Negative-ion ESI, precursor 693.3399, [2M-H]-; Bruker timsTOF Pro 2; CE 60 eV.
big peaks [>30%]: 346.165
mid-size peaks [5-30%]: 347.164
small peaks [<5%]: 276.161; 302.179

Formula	C19H25NO5
Smiles	COc1cc(C2(C(=O)N3CCOC(C(=O)O)C3)CCCC2)ccc1C
